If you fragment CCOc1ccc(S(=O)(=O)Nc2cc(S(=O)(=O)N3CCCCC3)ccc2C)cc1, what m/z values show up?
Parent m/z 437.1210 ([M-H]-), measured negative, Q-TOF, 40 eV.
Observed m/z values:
108.0217 (0.07), 121.0657 (0.10) [C8H9O-], 148.0434 (0.02) [C5H10NO2S-], 155.9889 (0.18) [C6H4O3S-], 185.0278 (1.00) [C8H9O3S-], 195.0691 (0.14), 196.0767 (0.06), 197.0842 (0.15), 212.0722 (0.04), 261.0466 (0.19), 267.0817 (0.03), 274.0557 (0.06) [C14H12NO3S-], 289.0786 (0.11), 315.0487 (0.03), 344.1207 (0.06), 408.0825 (0.14) [C18H20N2O5S2-], 437.1223 (0.45) [C20H25N2O5S2-]
CCS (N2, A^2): 201.8
